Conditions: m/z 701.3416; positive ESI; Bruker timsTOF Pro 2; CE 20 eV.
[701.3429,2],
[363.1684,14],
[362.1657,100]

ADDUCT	[2M+Na]+
FORMULA	C17H23F2N3O2
